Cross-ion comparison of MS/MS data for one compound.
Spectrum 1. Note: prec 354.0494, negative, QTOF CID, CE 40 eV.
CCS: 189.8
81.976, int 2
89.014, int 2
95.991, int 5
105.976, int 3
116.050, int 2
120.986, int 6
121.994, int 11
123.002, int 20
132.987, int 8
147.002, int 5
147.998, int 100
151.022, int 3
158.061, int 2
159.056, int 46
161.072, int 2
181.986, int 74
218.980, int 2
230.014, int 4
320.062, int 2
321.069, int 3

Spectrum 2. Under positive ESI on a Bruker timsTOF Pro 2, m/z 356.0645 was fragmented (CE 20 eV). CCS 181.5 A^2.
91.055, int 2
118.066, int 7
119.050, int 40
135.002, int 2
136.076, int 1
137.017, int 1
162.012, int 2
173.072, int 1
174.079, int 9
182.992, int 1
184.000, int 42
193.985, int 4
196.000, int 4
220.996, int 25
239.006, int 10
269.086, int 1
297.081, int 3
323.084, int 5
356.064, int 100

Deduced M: 355.0567 from 354.0494 as [M-H]-, 355.0572 from 356.0645 as [M+H]+.
FORMULA: C16H13N5OS2
FRAGMENTS: from the [M-H]- precursor, 181.986 C6H4N3S2-; 159.056 C9H7N2O-; 147.998 C6H2N3S-; 132.987 C6HN2S-
SMILES: Cc1cccc(-c2nc(CSc3nc(N)c4ccsc4n3)no2)c1
